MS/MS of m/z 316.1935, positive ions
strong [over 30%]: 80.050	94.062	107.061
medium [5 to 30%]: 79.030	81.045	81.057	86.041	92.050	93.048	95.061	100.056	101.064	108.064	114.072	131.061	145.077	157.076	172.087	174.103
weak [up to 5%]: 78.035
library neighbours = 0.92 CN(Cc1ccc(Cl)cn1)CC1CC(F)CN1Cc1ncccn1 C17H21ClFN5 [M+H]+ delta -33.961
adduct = [M+H]+
candidate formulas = C17H22FN5 (+1.0 ppm), C9H26FN7O2S (+3.0 ppm), C16H26FNO4 (+5.2 ppm); 17 CHNOPSFCl formulas within 10 ppm
formula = C17H22FN5
smiles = n1cccnc1CN1CC(F)CC1CN(C)Cc1cccnc1
instrument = Bruker timsTOF Pro 2
collision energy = 60 eV
ccs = 167.8
